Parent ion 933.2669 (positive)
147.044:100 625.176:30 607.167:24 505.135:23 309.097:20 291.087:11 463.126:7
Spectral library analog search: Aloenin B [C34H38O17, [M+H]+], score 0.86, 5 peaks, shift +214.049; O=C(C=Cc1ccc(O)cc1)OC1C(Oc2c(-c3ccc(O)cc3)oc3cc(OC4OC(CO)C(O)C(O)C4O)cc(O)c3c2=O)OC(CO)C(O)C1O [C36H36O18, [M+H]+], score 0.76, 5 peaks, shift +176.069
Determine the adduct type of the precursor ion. [M+H]+
What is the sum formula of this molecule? C43H48O23
Assign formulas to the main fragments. 147.044 C9H7O2+
Structure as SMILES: COc1cc(-c2cc(=O)c3c(O)c(C4OC(CO)C(O)C(OC5OC(CO)C(O)C(O)C5OC5OC(CO)C(O)C(O)C5O)C4OC(=O)C=Cc4ccc(O)cc4)c(O)cc3o2)ccc1O
Instrument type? Orbitrap ID-X
Which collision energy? NCE 20
